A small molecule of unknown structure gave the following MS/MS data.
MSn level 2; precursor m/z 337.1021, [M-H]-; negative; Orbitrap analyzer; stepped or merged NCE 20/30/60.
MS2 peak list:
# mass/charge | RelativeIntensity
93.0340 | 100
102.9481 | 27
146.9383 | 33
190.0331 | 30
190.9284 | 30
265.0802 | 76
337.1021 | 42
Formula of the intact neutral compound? C19H18N2O2S. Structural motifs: amide; benzene ring; thiazole. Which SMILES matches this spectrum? Cc1nc(-c2ccc(NC(=O)C(C)Oc3ccccc3)cc2)cs1. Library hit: N-[4-(2-methyl-1,3-thiazol-4-yl)phenyl]-2-phenoxypropanamide.
